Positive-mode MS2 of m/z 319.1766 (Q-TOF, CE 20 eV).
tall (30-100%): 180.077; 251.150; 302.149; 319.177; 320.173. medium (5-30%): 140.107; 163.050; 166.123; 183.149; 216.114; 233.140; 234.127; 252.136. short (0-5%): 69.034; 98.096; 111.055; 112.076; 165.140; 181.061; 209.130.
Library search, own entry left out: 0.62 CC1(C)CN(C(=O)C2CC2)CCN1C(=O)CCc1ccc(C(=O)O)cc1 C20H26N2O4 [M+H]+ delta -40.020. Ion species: [M+H]+. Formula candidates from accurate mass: C16H22N4O3 (+0.4 ppm), C9H22N10OS (-1.7 ppm), C11H25F3N4OS (-2.5 ppm), C11H22F4N4O2 (+4.5 ppm), C16H25ClF2N2 (+5.9 ppm); 23 CHNOPSFCl formulas within 10 ppm. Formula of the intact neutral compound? C16H22N4O3. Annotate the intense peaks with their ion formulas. 302.149 C16H20N3O3+, 251.150 C12H19N4O2+, 183.149 C10H19N2O+, 180.077 C8H10N3O2+, 140.107 C8H14NO+. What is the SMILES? CC1(C)CN(C(=O)C2CC2)CCN1C(=O)c1cc(C(N)=O)c[nH]1.
